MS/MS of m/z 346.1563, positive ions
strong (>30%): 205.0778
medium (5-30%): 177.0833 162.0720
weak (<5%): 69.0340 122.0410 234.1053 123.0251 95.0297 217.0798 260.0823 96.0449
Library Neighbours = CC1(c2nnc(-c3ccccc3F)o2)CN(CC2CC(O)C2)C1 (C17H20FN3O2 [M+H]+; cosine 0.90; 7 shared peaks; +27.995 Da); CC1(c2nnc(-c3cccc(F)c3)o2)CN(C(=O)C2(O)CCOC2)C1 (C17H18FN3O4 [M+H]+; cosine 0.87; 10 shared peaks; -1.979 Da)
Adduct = [M+H]+
Candidate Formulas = C18H20FN3O3 (+0.4 ppm), C14H29Cl2NO4 (+4.8 ppm), C12H29Cl2N5S (-8.8 ppm); 57 CHNOPSFCl formulas within 10 ppm
Formula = C18H20FN3O3
Fragments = 205.0778 C11H10FN2O+; 177.0833 C10H10FN2+
Smiles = CC1(c2nnc(-c3cccc(F)c3)o2)CN(C(=O)CC2CCOC2)C1
Instrument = Bruker timsTOF Pro 2
Collision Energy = 40 eV
Ccs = 186.3
